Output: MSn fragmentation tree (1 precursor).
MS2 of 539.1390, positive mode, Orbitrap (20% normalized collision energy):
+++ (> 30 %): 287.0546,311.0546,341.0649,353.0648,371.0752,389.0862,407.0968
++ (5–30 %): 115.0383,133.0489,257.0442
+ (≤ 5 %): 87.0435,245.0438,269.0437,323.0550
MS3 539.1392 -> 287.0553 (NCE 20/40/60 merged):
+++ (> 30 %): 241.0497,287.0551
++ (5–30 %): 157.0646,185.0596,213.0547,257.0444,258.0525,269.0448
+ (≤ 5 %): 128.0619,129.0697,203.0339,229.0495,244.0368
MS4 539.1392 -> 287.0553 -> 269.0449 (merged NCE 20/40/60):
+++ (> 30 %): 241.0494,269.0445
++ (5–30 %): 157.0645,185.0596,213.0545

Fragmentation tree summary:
C24H27O14+ -(C9H16O8)-> C15H11O6+ -(H2O)-> C15H9O5+
Question: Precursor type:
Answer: [M+H]+
Question: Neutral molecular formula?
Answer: C24H26O14
Question: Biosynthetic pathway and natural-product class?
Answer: Shikimates and Phenylpropanoids > Xanthones > Plant xanthones
Question: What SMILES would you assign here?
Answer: O=c1c2cc(O)ccc2oc2cc(O)c(C3OC(CO)C(O)C(O)C3OC3OCC(O)(CO)C3O)c(O)c12
Question: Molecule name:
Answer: Sibiricaxanthone B
